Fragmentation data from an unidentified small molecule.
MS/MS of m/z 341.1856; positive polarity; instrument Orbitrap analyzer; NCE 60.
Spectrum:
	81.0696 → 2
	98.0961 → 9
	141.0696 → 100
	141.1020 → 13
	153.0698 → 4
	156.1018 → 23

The [M+H]+ assignment implies a neutral mass of 341.1856 - 1.0073 = 340.1783 Da.
Q: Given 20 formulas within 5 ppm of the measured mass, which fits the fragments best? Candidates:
C10H22F2N8O3 +0.1 ppm, 100%
C20H24N2O3 -1.1 ppm, 100%
C14H25N6O2P +1.9 ppm, 98%
Result: C20H24N2O3 (-1.1 ppm, RDBE 10). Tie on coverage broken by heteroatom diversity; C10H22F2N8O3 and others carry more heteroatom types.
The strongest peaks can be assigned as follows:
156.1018 C8H14NO2+, loss of C12H11NO
153.0698 C12H9+, loss of C8H16N2O3
141.1020 C7H13N2O+, loss of C13H12O2
141.0696 C11H9+, loss of C9H16N2O3
98.0961 C6H12N+, loss of C14H13NO3
Fragment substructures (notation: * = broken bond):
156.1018 *CC1CCN(C(=O)OC)CC1
141.0696 *Cc1cccc2ccccc12
98.0961 *CC1CCN(*)CC1
Structure: C1CN(C(=O)OC)CCC1CNC(=O)Cc1cccc2ccccc12 (C20H24N2O3).
